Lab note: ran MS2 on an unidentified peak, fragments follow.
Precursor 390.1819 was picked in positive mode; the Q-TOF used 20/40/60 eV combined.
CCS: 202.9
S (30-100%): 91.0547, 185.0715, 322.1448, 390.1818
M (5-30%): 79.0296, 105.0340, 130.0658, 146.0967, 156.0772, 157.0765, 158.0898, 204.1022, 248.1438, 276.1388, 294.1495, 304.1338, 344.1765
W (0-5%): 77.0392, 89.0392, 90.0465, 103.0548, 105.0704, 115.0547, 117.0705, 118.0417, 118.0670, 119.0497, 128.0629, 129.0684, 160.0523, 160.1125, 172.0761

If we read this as [M+H]+, the neutral should be 390.1819 - 1.0073 = 389.1746 Da.
Candidates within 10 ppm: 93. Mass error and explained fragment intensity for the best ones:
C16H23N9OS 0.0 ppm, 88%
C14H25FN7O3P +1.5 ppm, 95%
C23H23N3O3 +1.8 ppm, 95%
C13H21F2N9O3 +2.8 ppm, 90%
C18H24ClN7O +4.0 ppm, 90%
Parsimony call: C23H23N3O3 (+1.8 ppm, RDBE 14) beats C14H25FN7O3P, which covers the fragments equally but needs more heteroatom kinds.
Annotated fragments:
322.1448 C20H20NO3+, loss of C3H4N2
294.1495 C19H20NO2+, loss of C4H4N2O
204.1022 C12H14NO2+, loss of C11H10N2O
185.0715 C11H9N2O+, loss of C12H15NO2
157.0765 C10H9N2+, loss of C13H15NO3
105.0340 C7H5O+, loss of C16H19N3O2; benzoyl
91.0547 C7H7+, loss of C16H17N3O3; benzyl/tropylium
With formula C23H23N3O3, the structure that explains the spectrum is O=C(c1ccc(Cn2cccn2)cc1)N1CCC(C(=O)O)(c2ccccc2)CC1.
